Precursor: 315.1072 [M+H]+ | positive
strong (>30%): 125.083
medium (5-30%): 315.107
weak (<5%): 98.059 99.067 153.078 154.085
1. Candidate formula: C13H13F3N4O2
2. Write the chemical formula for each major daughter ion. 125.083 C5H9N4+
3. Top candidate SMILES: CC(Oc1ccc(C(F)(F)F)cc1)C(=O)Nc1nncn1C
4. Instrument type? Bruker timsTOF Pro 2
5. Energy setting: 20 eV
6. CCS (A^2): 172.3
